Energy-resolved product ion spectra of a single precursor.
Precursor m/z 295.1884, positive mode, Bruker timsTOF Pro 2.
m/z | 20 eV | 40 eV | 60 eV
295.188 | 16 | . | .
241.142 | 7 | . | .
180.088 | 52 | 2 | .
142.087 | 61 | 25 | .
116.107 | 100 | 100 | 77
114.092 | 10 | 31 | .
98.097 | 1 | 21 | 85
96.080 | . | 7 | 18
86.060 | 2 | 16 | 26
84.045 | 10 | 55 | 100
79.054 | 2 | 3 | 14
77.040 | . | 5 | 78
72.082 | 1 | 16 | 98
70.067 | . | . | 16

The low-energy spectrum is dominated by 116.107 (C6H14NO+), the high-energy spectrum by 84.045 (C4H6NO+).
ADDUCT: [M+H]+
FORMULA: C13H22N6O2
SMILES: CC1CN(C(=O)NCc2nnnn2CC2CC2)CCCO1
